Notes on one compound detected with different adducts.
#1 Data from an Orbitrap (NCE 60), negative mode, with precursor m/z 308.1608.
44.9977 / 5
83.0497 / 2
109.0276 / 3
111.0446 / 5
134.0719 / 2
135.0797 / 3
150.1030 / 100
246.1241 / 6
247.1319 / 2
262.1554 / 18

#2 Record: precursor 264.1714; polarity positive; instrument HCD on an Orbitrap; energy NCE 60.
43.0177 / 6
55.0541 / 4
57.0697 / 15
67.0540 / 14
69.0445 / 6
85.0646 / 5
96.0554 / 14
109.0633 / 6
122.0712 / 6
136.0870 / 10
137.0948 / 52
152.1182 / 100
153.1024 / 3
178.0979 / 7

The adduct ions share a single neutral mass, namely 263.1626 from 308.1608 as [M+HCOO]-, 263.1641 from 264.1714 as [M+H]+.
{"formula": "C14H21N3O2", "fragments": "from the [M+HCOO]- precursor, 262.1554 C14H20N3O2-, 246.1241 C13H16N3O2-, 150.1030 C8H12N3-, 111.0446 C6H7O2-", "smiles": "C(C)(C)(C)c1ncc(NC(=O)C2CCOCC2)cn1"}
